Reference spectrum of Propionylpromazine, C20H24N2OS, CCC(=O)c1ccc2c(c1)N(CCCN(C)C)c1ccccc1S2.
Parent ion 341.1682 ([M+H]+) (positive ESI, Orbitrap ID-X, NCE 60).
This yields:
        mass     Relative   annotation
--------------------------------------
     42.0338            2       C2H4N+
     58.0650          100       C3H8N+
     86.0962           49      C5H12N+
    236.1077            5    C16H14NO+
